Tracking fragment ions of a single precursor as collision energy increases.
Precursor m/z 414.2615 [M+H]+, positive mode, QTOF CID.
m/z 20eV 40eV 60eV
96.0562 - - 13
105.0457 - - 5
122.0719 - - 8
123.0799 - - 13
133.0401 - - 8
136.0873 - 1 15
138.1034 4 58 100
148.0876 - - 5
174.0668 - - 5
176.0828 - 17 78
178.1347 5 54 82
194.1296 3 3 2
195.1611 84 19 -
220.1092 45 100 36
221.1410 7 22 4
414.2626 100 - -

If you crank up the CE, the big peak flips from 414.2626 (C21H32N7O2+) to 138.1034 (C7H12N3+).
FRAGMENTS	221.1410 C11H17N4O+, 220.1092 C11H14N3O2+, 195.1611 C10H19N4+, 178.1347 C10H16N3+, 176.0828 C9H10N3O+, 138.1034 C7H12N3+, 136.0873 C7H10N3+, 96.0562 C4H6N3+
FORMULA	C21H31N7O2
SMILES	CCC(NC(=O)Nc1ccc(N2CCOCC2)nc1C)c1nnc2n1CCCCC2
